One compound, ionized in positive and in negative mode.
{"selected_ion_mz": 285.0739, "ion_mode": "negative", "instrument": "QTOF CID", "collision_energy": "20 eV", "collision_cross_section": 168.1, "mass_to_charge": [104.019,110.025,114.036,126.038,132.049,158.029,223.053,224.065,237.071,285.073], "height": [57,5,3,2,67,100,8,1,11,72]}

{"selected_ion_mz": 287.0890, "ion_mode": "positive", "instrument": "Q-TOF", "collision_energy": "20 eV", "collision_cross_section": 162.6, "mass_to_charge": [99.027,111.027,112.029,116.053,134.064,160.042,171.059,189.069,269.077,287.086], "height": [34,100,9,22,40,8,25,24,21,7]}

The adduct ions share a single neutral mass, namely 286.0812 from 285.0739 as [M-H]-; 286.0817 from 287.0890 as [M+H]+.
formula: C12H18N2O2S2
fragments: from the [M+H]+ precursor, 189.069 C7H13N2O2S+; 171.059 C7H11N2OS+; 134.064 C5H12NOS+; 111.027 C6H7S+; 99.027 C5H7S+
smiles: N(Cc1sccc1C)C(=O)NCC1(O)CCSC1
